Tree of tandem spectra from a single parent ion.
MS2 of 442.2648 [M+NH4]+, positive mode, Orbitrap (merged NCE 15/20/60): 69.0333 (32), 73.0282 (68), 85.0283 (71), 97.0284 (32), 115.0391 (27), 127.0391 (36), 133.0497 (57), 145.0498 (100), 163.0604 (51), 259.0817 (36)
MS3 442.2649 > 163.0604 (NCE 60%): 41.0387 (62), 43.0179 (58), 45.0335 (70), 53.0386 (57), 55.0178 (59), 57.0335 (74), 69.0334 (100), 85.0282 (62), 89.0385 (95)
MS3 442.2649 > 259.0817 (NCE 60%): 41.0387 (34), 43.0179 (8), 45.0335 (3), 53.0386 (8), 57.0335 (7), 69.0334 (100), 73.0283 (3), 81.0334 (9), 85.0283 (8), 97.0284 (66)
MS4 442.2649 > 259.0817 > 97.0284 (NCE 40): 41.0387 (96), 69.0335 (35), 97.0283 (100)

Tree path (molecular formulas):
C19H40NO10+ -(C13H29NO5)-> C6H11O5+
C19H40NO10+ -(C8H25NO3)-> C11H15O7+ -(C6H10O5)-> C5H5O2+
Which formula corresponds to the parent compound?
C19H36O10
What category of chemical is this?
Fatty Acyls / Fatty acyl glycosides
NP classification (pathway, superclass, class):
Fatty acids; Fatty acyl glycosides
Connectivity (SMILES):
CCCCCCCCOC1OC(COC2OCC(O)C(O)C2O)C(O)C(O)C1O
Exam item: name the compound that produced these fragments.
(2R,3R,4S,5S,6R)-2-octoxy-6-[[(2S,3R,4S,5R)-3,4,5-trihydroxyoxan-2-yl]oxymethyl]oxane-3,4,5-triol
From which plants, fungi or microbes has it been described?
Rhodiola sacra, Rhodiola quadrifida, Rhodiola crenulata
